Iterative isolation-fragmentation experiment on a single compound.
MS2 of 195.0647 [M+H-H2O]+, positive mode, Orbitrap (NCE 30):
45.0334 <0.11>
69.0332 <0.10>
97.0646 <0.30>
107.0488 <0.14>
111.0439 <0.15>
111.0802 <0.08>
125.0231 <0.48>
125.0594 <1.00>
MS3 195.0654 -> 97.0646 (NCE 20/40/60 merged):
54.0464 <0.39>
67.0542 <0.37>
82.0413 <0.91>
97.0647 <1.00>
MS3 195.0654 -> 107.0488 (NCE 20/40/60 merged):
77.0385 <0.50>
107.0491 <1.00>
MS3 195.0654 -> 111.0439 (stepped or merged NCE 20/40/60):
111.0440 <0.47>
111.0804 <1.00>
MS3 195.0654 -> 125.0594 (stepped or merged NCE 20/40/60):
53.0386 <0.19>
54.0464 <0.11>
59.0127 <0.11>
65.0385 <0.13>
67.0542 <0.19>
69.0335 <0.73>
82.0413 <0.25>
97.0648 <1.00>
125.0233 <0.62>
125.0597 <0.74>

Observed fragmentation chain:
C10H11O4+ -(C4H2O3)-> C6H9O+
C10H11O4+ -(C3H4O3)-> C7H7O+
C10H11O4+ -(C4H4O2)-> C6H7O2+
C10H11O4+ -(C3H2O2)-> C7H9O2+
1. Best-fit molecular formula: C10H12O5
2. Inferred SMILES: COc1cc(C(C)CC(=O)O)oc(=O)c1
